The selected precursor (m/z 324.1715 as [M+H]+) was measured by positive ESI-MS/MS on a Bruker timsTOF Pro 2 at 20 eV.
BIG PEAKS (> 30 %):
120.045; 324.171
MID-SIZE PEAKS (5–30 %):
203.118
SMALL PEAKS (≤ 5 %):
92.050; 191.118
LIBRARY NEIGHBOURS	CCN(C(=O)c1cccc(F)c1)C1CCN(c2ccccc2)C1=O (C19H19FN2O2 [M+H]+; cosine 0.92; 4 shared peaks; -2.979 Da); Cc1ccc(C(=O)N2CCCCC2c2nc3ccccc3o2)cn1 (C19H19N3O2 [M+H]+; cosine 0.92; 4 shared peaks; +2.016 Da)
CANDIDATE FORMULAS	C19H21N3O2 (+2.6 ppm), C12H18FN9O (+7.4 ppm), C9H25N9S2 (-9.9 ppm); 29 CHNOPSFCl formulas within 10 ppm
FORMULA	C19H21N3O2
SMILES	CCN(C(=O)c1ccc(C)nc1)C1CCN(c2ccccc2)C1=O
NAME	N-ethyl-6-methyl-N-(2-oxo-1-phenylpyrrolidin-3-yl)pyridine-3-carboxamide
